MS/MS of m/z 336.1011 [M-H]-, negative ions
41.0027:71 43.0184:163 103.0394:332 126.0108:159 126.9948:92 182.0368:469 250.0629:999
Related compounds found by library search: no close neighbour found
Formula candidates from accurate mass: C9H20N7O3PS (-0.6 ppm), C17H20ClNO4 (+0.9 ppm), C15H22ClF2NOS (+1.5 ppm); 33 CHNOPSFCl formulas within 5 ppm
Neutral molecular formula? C17H20ClNO4
Note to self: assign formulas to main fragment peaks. 250.0629 C13H13ClNO2-; 43.0184 C2H3O-; 41.0027 C2HO-
Give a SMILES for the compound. CC(C)(Oc1ccc(Cl)cc1)C(=O)NCCC(O)c1ccco1
Which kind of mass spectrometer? Orbitrap ID-X
Which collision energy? NCE 20%
